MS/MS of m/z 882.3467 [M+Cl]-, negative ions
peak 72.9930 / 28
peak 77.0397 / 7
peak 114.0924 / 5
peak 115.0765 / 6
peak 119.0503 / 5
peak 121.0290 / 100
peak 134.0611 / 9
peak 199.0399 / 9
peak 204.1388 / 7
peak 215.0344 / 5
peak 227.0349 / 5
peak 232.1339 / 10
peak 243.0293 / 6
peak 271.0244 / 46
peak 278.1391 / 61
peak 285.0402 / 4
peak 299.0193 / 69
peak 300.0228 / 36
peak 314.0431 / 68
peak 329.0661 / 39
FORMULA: C46H57NO14
FRAGMENTS: 278.1391 C15H20NO4-; 232.1339 C14H18NO2-; 204.1388 C13H18NO-; 121.0290 C7H5O2-; 77.0397 C6H5-
GROUPS: ester, amide, ketone, alcohol, benzene ring
SMILES: O=C(OC1C2C3(OC(C)=O)COC3CC(O)C2(C)C(=O)C(OC(C)=O)C2=C(C)C(OC(=O)C(O)C(NC(=O)CCCCC)c3ccccc3)CC1(O)C2(C)C)c1ccccc1
NAME: Taxol C
INSTRUMENT: Orbitrap ID-X, MSn scans merged into one pseudo-MS2
COLLISION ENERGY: stepped or merged NCE 20/30/40/60
